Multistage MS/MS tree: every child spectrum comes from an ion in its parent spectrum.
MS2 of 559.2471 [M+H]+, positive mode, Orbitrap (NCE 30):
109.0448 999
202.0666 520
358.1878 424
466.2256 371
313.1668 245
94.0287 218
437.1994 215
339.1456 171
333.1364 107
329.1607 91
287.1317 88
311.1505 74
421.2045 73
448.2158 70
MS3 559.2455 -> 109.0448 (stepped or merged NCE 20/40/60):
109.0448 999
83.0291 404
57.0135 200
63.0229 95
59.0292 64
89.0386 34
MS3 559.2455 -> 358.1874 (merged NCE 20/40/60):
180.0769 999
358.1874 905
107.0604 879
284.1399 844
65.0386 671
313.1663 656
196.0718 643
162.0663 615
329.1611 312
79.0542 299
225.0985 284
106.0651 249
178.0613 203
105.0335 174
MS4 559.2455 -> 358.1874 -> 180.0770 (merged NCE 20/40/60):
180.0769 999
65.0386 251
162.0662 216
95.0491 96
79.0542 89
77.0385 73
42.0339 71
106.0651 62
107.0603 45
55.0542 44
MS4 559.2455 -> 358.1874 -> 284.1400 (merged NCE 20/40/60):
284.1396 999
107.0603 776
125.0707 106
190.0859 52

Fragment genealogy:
C30H32FN6O4+ -(C23H26N6O4)-> C7H6F+
C30H32FN6O4+ -(C12H8FNO)-> C18H24N5O3+ -(C10H14N2O)-> C8H10N3O2+
Q: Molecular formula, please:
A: C30H31FN6O4
Q: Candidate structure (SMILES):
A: COc1c(C)cc(NC(=O)c2nn(Cc3ccc(F)cc3)c3c2CN(C(=O)c2ccc[nH]2)CC3(C)C(N)=O)cc1C
